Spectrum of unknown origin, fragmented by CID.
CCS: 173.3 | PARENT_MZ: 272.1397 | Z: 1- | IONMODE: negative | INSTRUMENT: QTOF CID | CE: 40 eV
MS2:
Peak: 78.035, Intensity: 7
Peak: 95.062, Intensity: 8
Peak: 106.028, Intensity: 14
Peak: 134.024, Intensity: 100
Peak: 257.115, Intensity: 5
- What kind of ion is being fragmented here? [M-H]-
- Formula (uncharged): C15H19N3O2
- What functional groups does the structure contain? amide, methoxy, benzene ring, pyrazole
- Predicted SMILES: COc1ccc(NC(=O)CCn2nc(C)cc2C)cc1
- Annotated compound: 3-(3,5-dimethyl-1H-pyrazol-1-yl)-N-(4-methoxyphenyl)propanamide
